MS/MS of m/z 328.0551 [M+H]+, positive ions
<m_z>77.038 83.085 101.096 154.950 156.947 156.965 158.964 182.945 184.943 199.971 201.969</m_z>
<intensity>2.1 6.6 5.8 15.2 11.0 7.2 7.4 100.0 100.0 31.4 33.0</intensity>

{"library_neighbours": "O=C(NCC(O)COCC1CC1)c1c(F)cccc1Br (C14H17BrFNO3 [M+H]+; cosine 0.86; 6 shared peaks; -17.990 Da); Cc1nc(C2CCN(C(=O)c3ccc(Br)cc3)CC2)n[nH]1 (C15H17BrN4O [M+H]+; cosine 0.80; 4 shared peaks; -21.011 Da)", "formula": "C14H18BrNO3", "fragments": "199.971 C7H7BrNO+; 182.945 C7H4BrO+; 156.965 C6H6Br+; 154.950 C6H4Br+; 83.085 C6H11+", "name": "3-[(2-bromophenyl)formamido]-2,2,3-trimethylbutanoic acid", "smiles": "CC(C)(NC(=O)c1ccccc1Br)C(C)(C)C(=O)O", "instrument": "Bruker timsTOF Pro 2", "collision_energy": "40 eV", "ccs": "160.8"}
